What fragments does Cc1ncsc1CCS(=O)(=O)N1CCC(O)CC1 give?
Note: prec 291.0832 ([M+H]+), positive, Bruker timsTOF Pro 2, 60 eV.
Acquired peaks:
       m/z     height assignment
================================
   65.0394          3      C5H5+
   72.0033          2
   97.0113          2     C5H5S+
   99.0144          6    C4H5NS+
   99.0270         11
  112.0221         10    C5H6NS+
  126.0377        100    C6H8NS+
CCS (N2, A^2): 166.2
